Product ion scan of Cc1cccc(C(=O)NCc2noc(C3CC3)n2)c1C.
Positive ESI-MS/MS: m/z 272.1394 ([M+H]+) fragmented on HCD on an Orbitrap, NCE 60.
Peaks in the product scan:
79.0543 : 20
95.0493 : 6
103.0544 : 11
105.0701 : 100
123.0807 : 10
133.0652 : 27
